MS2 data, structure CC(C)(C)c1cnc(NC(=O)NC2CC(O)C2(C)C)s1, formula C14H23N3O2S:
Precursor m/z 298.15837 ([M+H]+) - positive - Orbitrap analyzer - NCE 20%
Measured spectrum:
mz  Relative %
116.10691  5
151.04990  3
157.07929  100
183.05868  8
187.08653  7
298.15836  79
